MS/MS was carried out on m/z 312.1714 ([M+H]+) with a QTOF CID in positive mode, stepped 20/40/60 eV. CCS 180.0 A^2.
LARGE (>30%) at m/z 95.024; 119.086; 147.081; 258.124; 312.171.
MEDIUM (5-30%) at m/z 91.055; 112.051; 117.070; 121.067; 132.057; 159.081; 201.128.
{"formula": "C18H21N3O2", "smiles": "Cc1cccc2c1OCC(NC(=O)c1ccnn1C1CCC1)C2"}
